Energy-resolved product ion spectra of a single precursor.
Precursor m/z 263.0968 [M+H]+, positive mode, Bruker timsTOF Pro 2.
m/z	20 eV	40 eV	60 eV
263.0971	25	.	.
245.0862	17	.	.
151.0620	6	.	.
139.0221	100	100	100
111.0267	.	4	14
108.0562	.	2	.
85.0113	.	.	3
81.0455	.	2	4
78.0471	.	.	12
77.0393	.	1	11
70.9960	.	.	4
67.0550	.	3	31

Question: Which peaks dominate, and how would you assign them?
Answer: 245.0862 C12H13N4S+, 139.0221 C7H7OS+, 111.0267 C6H7S+
Question: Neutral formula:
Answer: C12H14N4OS
Question: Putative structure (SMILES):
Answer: Cc1cc(C(=O)NCc2nccc(N)n2)sc1C
